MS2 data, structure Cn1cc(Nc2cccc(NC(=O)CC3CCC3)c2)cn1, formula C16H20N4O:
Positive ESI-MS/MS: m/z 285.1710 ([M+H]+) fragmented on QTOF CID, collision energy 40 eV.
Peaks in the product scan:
m/z 80.0499 (49), m/z 131.0613 (44), m/z 145.0769 (100), m/z 148.0876 (47), m/z 172.0877 (75), m/z 174.0903 (42), m/z 189.1140 (84)
Collision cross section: 176.3
